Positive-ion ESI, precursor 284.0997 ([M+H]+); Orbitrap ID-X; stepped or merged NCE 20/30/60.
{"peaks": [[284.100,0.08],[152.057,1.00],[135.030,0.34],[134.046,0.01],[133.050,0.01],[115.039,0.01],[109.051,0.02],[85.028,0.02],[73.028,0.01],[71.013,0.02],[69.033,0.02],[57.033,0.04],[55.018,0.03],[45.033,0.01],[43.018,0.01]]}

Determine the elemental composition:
C10H13N5O5
Substructure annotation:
alcohol; imidazole; pyrimidine
Output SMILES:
C1(O)C(CO)OC(n2cnc3c(N)[nH]c(=O)nc32)C1O
Which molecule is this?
isoguanosine
